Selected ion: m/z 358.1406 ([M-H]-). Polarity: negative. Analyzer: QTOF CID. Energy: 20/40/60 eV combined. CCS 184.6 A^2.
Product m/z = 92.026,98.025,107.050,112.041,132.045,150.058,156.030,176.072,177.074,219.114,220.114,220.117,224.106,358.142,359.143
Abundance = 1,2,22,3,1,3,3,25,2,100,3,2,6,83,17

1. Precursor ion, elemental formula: C18H20N3O5-
2. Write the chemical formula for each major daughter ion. 219.114 C12H15N2O2-; 176.072 C10H10NO2-; 107.050 C7H7O-
3. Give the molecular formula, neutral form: C18H21N3O5
4. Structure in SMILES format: C(=O)(CN1C(=O)CCC1=O)N1CCN(C(=O)c2ccc(C)cc2O)CC1
